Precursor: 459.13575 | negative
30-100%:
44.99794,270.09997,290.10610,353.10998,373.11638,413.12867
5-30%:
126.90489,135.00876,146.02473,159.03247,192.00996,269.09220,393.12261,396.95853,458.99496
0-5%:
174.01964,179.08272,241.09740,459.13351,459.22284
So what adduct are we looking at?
[M+HCOO]-
Which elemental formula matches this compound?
C17H20F6N2O3
What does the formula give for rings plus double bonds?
6
Predicted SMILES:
O=C(NCC1CCCCN1)c1cc(OCC(F)(F)F)ccc1OCC(F)(F)F
Which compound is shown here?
flecainide
MS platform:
Orbitrap ID-X
Collision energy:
merged NCE 15/20/60
